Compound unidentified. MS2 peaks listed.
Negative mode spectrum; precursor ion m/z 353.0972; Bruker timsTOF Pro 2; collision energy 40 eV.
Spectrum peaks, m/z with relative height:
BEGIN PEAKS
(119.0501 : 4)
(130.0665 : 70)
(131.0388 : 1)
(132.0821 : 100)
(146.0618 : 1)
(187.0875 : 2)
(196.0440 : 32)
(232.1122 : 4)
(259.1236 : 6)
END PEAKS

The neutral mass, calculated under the [M-H]- assumption, is 353.0972 + 1.0073 = 354.1045 Da.
formula_candidates=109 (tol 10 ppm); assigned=C19H18N2O3S; error=+1.9 ppm; rdbe=12
What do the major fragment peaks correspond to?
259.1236 C18H15N2-, loss of CH2O3S
196.0440 C9H10NO2S-, loss of C10H7NO
132.0821 C9H10N-, loss of C10H7NO3S
130.0665 C9H8N-, loss of C10H9NO3S
Structural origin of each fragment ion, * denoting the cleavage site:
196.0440 *N(C)C1CS(=O)(=O)c2ccccc21
132.0821 *c1c(C)[nH]c2ccccc12
130.0665 *c1c(C)[nH]c2ccccc12
Spectrum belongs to N-(1,1-dioxo-2,3-dihydro-1lambda6-benzothiophen-3-yl)-N,2-dimethyl-1H-indole-3-carboxamide (C19H18N2O3S); structure given as Cc1[nH]c2ccccc2c1C(=O)N(C)C1CS(=O)(=O)c2ccccc21.
